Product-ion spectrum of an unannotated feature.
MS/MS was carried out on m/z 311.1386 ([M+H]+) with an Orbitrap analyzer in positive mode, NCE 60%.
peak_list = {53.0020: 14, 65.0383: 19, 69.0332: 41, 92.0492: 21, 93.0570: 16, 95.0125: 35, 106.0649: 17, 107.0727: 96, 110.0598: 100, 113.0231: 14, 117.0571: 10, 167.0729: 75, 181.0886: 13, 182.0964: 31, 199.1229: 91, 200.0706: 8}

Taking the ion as [M+H]+, the neutral mass is 311.1386 - 1.0073 = 310.1313 Da.
Accurate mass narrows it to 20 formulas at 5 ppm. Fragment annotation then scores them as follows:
C18H18N2O3 -1.4 ppm, 100%
C9H20FN6O3P -1.7 ppm, 100%
C12H19N6O2P +2.0 ppm, 98%
C11H15FN8O2 +3.6 ppm, 98%
Parsimony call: C18H18N2O3 (-1.4 ppm, RDBE 11) beats C9H20FN6O3P, which covers the fragments equally but needs more heteroatom kinds.
Fragment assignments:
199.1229 C13H15N2+, loss of C5H4O3
167.0729 C12H9N+, loss of C6H10NO3
107.0727 C7H9N+, loss of C11H10NO3
95.0125 C5H3O2+, loss of C13H16N2O
69.0332 C4H5O+, loss of C14H14N2O2
ID: Cc1ccc(Cc2ccccn2)cc1NC(=O)C1(C(=O)O)CC1  FORMULA: C18H18N2O3
